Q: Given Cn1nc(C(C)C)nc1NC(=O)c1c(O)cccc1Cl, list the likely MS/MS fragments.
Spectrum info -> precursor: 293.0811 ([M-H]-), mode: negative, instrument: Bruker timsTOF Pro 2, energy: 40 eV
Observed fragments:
strong (>30%): 124.076 126.996 139.099
medium (5-30%): 91.019
CCS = 170.2
